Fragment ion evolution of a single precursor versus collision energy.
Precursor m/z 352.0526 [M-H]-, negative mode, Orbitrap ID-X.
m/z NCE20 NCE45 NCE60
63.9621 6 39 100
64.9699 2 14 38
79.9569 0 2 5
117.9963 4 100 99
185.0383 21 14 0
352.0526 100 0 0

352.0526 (C15H15ClN3O3S-) rules the low-energy spectrum, and 63.9621 (O2S-) rules the high-energy one.
FRAGMENTS: 185.0383 C7H9N2O2S-, 64.9699 HO2S-, 63.9621 O2S-
FORMULA: C15H16ClN3O3S
SMILES: c1(C)ccc(Cl)cc1NC(=O)c1c2c(nn1C)CCS(=O)(=O)C2
